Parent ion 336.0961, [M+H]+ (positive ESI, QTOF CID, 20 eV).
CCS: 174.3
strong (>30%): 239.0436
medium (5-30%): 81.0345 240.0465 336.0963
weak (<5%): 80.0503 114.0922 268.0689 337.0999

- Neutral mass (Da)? 335.0882
- Precursor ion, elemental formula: C16H13F3N3O2+
- What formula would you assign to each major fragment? 239.0436 C11H6F3N2O+
- Which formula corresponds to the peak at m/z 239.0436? C11H6F3N2O+
- Loss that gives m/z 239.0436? C5H7NO
- Top-ranked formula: C16H12F3N3O2
- Rings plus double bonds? 11
- What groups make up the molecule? amide; benzene ring; furan; pyrazole; trifluoromethyl
- SMILES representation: O=C(NCc1ccoc1)c1cccc(-n2nccc2C(F)(F)F)c1
